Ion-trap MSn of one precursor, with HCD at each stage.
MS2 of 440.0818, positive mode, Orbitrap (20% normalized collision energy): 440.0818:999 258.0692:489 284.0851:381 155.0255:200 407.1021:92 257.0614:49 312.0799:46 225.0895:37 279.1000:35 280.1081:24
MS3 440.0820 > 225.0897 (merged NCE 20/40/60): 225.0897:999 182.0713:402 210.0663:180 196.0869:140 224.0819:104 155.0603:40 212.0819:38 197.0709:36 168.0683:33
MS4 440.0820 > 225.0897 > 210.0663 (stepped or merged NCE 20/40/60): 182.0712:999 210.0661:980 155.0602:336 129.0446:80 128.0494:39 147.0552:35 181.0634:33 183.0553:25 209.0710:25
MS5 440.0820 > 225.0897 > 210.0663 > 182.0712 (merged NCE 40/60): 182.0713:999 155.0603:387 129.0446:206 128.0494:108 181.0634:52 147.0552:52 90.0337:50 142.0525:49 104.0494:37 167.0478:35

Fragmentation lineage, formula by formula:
C22H19ClN3O3S+ -(C9H8ClO2S)-> C13H11N3O+ -(CH3)-> C12H8N3O+ -(CO)-> C11H8N3+
Ion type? [M+H]+
Deduce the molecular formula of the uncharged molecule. C22H18ClN3O3S
Canonical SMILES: CC(Oc1cccc(Cl)c1)C(=O)Nc1ccc2c(c1)Sc1ncccc1C(=O)N2C
Name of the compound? 2-(3-chlorophenoxy)-N-(6-methyl-5-oxo-5,6-dihydropyrido[2,3-b][1,5]benzothiazepin-9-yl)propanamide
